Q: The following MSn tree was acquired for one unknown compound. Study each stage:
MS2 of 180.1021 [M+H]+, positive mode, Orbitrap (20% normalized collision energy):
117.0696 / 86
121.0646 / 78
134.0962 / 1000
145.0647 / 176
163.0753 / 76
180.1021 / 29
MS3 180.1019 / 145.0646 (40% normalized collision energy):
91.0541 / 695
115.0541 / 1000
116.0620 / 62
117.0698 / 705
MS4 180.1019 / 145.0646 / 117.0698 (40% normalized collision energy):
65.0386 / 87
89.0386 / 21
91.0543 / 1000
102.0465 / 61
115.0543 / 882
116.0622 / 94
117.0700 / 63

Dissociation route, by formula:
C10H14NO2+, minus H5NO gives C10H9O+, minus CO gives C9H9+
Elemental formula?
C10H13NO2
Putative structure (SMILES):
NC(Cc1ccc(C)cc1)C(=O)O
